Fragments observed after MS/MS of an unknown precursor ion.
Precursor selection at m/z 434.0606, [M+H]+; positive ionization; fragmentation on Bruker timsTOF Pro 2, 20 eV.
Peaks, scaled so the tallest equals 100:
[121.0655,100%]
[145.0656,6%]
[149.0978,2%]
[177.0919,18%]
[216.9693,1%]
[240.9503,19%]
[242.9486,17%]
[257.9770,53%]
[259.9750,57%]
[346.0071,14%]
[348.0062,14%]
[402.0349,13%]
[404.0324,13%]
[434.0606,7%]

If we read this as [M+H]+, the neutral should be 434.0606 - 1.0073 = 433.0533 Da.
Allowing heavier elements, C20H20BrNO5 fits at +1.9 ppm (RDBE 11).
Fragment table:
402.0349 C19H17BrNO4+, loss of methanol (CH4O)
346.0071 C16H13BrNO3+, loss of C4H8O2
257.9770 C9H9BrNO3+, loss of C11H12O2
240.9503 C9H6BrO3+, loss of C11H15NO2
177.0919 C11H13O2+, loss of C9H8BrNO3
145.0656 C10H9O+, loss of C10H12BrNO4
121.0655 C8H9O+, loss of C12H12BrNO4
In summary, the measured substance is COC(=O)C(C)C(NC(=O)c1cc(Br)c2c(c1)OCCO2)c1ccccc1, of composition C20H20BrNO5.
